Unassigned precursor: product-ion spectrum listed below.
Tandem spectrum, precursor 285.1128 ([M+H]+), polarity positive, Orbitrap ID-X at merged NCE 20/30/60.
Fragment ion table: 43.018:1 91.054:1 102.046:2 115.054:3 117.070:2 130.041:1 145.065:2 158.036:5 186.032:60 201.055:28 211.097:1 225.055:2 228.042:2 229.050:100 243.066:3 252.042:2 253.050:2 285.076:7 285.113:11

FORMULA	C17H16O4
SMILES	c1(=O)ccc2c(OC)c3ccoc3c(CC=C(C)C)c2o1
NAME	Swietenocoumarin B
